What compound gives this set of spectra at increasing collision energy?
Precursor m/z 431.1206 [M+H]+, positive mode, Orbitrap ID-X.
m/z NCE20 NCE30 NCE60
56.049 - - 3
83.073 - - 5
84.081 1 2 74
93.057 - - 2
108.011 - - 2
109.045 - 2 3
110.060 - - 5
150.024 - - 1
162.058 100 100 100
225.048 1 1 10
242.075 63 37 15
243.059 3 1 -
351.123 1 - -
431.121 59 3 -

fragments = 242.075 C13H12N3S+; 225.048 C13H9N2S+; 162.058 C6H12NO2S+; 84.081 C5H10N+
formula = C20H22N4O3S2
smiles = CS(=O)(=O)N1CCCCC1C(=O)N(Cc1ccccn1)c1nc2ccccc2s1
